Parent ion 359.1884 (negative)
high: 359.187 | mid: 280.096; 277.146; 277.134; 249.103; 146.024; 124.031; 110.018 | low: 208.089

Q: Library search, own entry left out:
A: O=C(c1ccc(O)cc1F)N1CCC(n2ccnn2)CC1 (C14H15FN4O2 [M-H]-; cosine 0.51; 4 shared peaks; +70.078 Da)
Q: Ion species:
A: [M-H]-
Q: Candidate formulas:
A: C19H33FOS2 (0.0 ppm), C19H25FN4O2 (-1.3 ppm), C20H29N2O2P (-2.7 ppm), C21H29ClN2O (-3.2 ppm), C14H25FN6O4 (+9.8 ppm); 50 CHNOPSFCl formulas within 10 ppm
Q: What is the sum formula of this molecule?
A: C19H25FN4O2
Q: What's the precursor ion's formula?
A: C19H24FN4O2-
Q: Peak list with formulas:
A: 280.096 C15H12N4O2-; 277.146 C17H17N4-; 146.024 C8H4NO2-
Q: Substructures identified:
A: amide; phenol; tertiary amine; benzene ring; piperidine; pyrazole; aryl fluoride
Q: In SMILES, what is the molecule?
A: CN(CC1CCCN(C)C1c1ccnn1C)C(=O)c1ccc(O)cc1F
Q: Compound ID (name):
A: 2-fluoro-4-hydroxy-N-methyl-N-{[(2R,3S)-1-methyl-2-(1-methyl-1H-pyrazol-5-yl)piperidin-3-yl]methyl}benzamide
Q: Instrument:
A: Bruker timsTOF Pro 2
Q: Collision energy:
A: 40 eV
Q: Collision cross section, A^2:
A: 195.6
